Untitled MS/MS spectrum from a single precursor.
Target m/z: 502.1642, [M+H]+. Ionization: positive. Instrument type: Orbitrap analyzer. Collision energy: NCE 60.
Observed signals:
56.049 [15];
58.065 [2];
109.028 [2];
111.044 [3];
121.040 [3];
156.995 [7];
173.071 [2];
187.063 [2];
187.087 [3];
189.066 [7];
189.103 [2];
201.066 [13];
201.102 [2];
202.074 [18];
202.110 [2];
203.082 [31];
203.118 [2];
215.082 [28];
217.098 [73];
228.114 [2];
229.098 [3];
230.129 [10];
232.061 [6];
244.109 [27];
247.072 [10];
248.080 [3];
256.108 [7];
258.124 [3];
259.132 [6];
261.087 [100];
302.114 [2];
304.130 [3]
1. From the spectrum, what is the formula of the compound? C24H27N3O7S
2. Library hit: Asapiprant
3. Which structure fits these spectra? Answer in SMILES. CC(C)Oc1ccc(S(=O)(=O)N2CCN(c3ccc(-c4ncco4)c(OCC(=O)O)c3)CC2)cc1
